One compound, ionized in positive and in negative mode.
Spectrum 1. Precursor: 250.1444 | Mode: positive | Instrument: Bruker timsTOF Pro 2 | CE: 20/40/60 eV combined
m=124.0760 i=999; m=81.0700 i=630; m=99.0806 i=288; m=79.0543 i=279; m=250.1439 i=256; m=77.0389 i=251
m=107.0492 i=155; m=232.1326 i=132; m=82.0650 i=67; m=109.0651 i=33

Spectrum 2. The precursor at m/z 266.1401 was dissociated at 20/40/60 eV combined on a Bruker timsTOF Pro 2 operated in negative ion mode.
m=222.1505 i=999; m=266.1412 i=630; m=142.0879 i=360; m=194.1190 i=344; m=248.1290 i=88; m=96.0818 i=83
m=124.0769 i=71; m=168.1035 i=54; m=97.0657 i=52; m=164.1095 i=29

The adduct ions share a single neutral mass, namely 267.1477 from 250.1444 as [M+H-H2O]+; 267.1474 from 266.1401 as [M-H]-.
formula	C14H21NO4
fragments	from the [M-H]- precursor, 248.1290 C14H18NO3-, 222.1505 C13H20NO2-, 194.1190 C11H16NO2-, 142.0879 C7H12NO2-, 96.0818 C6H10N-
smiles	CCC1CCC(C(=O)NC2CC2C2CC2C(=O)O)O1
